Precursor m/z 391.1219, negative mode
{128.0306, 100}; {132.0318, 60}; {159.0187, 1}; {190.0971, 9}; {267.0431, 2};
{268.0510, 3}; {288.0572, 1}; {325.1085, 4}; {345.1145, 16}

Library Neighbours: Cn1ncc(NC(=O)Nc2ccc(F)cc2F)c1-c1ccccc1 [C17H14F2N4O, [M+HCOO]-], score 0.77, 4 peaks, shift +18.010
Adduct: [M+HCOO]-
Candidate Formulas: C17H16F2N4O2 (-1.3 ppm), C13H23N4O3PS (+2.5 ppm), C19H20ClFN2O (-3.2 ppm); 42 CHNOPSFCl formulas within 5 ppm
Formula: C17H16F2N4O2
Precursor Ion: C18H17F2N4O4-
Groups: tertiary amine, urea, benzene ring, aryl fluoride
Smiles: CN(C)Cc1noc2ccc(NC(=O)Nc3c(F)cccc3F)cc12
Instrument: Orbitrap ID-X
Collision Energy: NCE 20
